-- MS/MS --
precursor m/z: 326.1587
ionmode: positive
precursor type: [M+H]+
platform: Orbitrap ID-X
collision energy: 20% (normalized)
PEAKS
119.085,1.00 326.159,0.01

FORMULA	C15H18F3N5
FRAGMENTS	119.085 C9H11+
SMILES	Cc1cccc(C)c1Cn1nnc(C2(C(F)(F)F)CCCN2)n1
